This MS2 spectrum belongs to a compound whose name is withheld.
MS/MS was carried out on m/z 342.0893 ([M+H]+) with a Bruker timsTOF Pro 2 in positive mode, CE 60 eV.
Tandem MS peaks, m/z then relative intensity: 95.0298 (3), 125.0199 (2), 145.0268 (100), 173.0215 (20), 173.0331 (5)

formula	C15H14F3N3OS
smiles	O=C(c1cccc(C(F)(F)F)c1)N1CCN(c2nccs2)CC1
